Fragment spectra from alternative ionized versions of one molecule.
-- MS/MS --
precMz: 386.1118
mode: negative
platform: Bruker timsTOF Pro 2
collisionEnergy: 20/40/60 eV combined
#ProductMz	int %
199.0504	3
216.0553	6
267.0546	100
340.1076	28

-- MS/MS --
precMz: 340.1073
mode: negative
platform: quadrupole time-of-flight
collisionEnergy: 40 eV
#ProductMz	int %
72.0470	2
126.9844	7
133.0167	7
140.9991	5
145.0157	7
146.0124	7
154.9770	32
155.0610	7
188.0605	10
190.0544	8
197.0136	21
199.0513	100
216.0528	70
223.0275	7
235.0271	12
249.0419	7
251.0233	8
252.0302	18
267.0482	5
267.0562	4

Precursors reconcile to 341.1136 from 386.1118 as [M+HCOO]-, 341.1146 from 340.1073 as [M-H]-.
Determine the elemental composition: C15H20ClN3O4
Product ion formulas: from the [M+HCOO]- precursor, 340.1076 C15H19ClN3O4-; 267.0546 C12H12ClN2O3-
SMILES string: CNC(=O)CC1(O)CCCN(C(=O)c2cnc(OC)c(Cl)c2)C1
